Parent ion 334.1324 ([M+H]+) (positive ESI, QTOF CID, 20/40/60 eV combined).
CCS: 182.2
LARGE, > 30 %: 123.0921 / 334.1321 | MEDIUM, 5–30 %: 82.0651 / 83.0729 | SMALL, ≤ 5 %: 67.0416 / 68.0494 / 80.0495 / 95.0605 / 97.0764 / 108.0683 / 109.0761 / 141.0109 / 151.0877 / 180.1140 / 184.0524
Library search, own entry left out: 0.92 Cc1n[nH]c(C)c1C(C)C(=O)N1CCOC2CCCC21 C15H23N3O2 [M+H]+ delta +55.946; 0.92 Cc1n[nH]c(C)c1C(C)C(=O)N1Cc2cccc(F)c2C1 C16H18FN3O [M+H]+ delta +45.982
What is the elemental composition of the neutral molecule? C17H20ClN3O2
Which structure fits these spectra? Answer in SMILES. Cc1n[nH]c(C)c1C(C)C(=O)N1CC(Oc2ccccc2Cl)C1
